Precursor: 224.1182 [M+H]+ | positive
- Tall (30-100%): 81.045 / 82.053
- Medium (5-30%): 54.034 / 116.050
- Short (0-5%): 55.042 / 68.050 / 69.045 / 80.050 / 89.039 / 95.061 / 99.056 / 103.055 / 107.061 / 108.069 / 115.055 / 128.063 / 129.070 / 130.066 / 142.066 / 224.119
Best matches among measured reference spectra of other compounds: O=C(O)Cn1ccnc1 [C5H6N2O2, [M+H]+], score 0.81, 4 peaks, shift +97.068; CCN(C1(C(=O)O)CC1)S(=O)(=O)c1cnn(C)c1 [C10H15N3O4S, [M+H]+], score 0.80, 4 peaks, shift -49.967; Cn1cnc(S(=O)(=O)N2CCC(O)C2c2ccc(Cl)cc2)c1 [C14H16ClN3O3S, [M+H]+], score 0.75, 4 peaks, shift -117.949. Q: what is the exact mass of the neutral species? 223.1109. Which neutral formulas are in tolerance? C14H13N3 (-0.1 ppm), C6H17N5O2S (+2.8 ppm). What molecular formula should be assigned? C14H13N3. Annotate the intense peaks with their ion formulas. 116.050 C8H6N+; 95.061 C5H7N2+; 82.053 C4H6N2+; 81.045 C4H5N2+. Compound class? Imidazopyridines. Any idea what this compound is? Fadrozole. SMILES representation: N#Cc1ccc(C2CCCc3cncn32)cc1. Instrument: Orbitrap ID-X. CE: NCE 60%.
